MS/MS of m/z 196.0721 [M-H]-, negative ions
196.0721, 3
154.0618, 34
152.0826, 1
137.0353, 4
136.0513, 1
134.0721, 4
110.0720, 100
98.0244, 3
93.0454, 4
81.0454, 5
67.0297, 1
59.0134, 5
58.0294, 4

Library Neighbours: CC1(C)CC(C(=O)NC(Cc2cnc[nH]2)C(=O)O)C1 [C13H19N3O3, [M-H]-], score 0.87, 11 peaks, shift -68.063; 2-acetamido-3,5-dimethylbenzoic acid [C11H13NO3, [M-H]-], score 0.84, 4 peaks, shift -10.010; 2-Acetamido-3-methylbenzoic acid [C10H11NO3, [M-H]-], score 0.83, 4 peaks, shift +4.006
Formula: C8H11N3O3
Precursor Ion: C8H10N3O3-
Neutral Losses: C2H2O (ketene) to 154.0618
Class: Carboxylic acids and derivatives / Amino acids, peptides, and analogues
Groups: carboxylic acid, amide, imidazole
Name: N-Acetyl-L-histidine
Smiles: CC(=O)NC(Cc1cnc[nH]1)C(=O)O
Instrument: Orbitrap ID-X
Collision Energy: NCE 30
